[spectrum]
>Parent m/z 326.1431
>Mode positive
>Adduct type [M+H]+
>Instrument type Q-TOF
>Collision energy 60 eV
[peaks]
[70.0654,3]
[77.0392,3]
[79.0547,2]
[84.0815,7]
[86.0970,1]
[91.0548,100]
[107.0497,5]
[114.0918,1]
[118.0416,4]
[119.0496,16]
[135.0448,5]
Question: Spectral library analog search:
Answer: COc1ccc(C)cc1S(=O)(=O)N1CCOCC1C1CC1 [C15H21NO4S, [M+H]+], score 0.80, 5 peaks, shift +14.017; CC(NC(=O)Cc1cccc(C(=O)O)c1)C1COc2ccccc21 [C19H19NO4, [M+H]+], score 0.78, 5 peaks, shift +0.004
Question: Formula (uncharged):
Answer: C16H23NO4S
Question: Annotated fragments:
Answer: 119.0496 C8H7O+, 118.0416 C8H6O+, 107.0497 C7H7O+, 91.0548 C7H7+, 84.0815 C5H10N+
Question: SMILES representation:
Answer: O=S(=O)(c1cccc2c1OCC2)N1CC(CC)OC(CC)C1
